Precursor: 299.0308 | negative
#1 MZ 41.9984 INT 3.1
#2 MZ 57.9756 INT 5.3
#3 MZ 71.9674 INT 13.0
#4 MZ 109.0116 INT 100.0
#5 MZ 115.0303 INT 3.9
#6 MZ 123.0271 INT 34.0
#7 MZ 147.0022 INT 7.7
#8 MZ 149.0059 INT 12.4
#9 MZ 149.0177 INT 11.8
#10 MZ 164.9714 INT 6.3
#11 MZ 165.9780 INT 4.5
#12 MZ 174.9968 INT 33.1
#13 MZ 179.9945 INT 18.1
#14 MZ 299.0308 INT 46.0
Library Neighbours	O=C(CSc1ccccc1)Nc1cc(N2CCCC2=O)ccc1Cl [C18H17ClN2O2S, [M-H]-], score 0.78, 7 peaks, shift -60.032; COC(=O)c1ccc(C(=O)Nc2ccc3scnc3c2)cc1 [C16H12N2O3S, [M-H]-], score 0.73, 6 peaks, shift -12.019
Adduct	[M-H]-
Candidate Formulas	C8H14F5O2PS (+2.8 ppm), C15H12N2OS2 (-3.4 ppm), C15H9FN2O2S (+4.0 ppm), C7H5F5N6O2 (-4.5 ppm); 36 CHNOPSFCl formulas within 5 ppm
Formula	C15H12N2OS2
Fragments	174.9968 C8H3N2OS-, 149.0177 C7H5N2S-, 149.0059 C8H5OS-, 147.0022 C7H3N2S-, 123.0271 C7H7S-, 109.0116 C6H5S-, 71.9674 C2OS-, 57.9756 CNS-
Smiles	c1cccc(SCC(=O)Nc2ccc3scnc3c2)c1
Instrument	Orbitrap ID-X, MSn scans merged into one pseudo-MS2
Collision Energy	NCE 20/30/40/60 merged
